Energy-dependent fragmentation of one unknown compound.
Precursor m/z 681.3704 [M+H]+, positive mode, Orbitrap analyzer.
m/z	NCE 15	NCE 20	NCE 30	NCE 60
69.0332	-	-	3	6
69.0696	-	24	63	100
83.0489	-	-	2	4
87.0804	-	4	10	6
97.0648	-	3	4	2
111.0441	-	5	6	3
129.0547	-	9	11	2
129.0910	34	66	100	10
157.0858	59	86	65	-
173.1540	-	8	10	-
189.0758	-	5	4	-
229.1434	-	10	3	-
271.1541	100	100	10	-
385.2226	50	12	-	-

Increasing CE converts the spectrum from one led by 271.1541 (C14H23O5+) to one led by 69.0696 (C5H9+).
1. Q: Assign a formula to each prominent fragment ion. 385.2226 C20H33O7+; 271.1541 C14H23O5+; 173.1540 C10H21O2+; 157.0858 C8H13O3+; 129.0910 C7H13O2+; 129.0547 C6H9O3+; 87.0804 C5H11O+; 69.0696 C5H9+
2. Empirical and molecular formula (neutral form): C32H56O15
3. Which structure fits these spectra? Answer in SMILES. CCC(C)C(OC(C)=O)C(=O)OC(C(=O)OC(C(=O)OC(C(=O)OCC(O)C(O)C(O)C(O)CO)C(C)CC)C(C)CC)C(C)CC
